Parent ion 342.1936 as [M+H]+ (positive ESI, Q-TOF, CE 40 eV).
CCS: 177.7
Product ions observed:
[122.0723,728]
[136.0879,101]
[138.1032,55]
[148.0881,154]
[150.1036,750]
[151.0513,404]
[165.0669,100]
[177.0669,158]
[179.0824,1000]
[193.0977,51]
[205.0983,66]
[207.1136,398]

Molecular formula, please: C18H23N5O2. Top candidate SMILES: C(C)OC(=O)c1ccc(N2CCCN(c3nccc(C)n3)CC2)nc1.
